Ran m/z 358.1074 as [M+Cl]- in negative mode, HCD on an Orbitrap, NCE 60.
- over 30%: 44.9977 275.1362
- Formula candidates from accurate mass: C17H17N5O2 (-0.7 ppm), C11H22ClF4N3O (-2.3 ppm), C16H21NO6 (+3.4 ppm); 17 CHNOPSFCl formulas within 5 ppm
- Assigned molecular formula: C17H17N5O2
- Identify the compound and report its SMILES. c1cc(NC(=O)C(OC)c2ccccc2)cc(-c2nnnn2C)c1
